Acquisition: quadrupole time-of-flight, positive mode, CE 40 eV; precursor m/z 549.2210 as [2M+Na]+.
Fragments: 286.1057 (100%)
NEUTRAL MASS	263.1158
FORMULA	C14H17NO4
RDBE	7
